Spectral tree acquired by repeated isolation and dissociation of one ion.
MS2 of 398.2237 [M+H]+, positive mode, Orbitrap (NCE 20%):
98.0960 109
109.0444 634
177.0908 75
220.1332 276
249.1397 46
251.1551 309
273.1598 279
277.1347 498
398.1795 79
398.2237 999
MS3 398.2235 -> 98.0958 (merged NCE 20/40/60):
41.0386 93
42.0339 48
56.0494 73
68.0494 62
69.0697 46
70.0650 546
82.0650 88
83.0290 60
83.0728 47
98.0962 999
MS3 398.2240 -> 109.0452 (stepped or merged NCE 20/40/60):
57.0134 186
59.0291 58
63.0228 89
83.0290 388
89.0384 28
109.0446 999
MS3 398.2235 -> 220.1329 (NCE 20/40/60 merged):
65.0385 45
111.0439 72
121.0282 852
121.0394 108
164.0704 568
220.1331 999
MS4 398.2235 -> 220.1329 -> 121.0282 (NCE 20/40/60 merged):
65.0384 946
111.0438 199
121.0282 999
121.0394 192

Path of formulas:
C23H29FN3O2+ -(C17H17FN2O2)-> C6H12N+
C23H29FN3O2+ -(C16H23N3O2)-> C7H6F+
Formula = C23H28FN3O2
Name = N3-[(4-FLUOROPHENYL)METHYL]-3-METHYL-N1-(2-PHENYLETHYL)PIPERIDINE-1,3-DICARBOXAMIDE
Smiles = C1(C)(C(=O)NCc2ccc(F)cc2)CCCN(C(=O)NCCc2ccccc2)C1
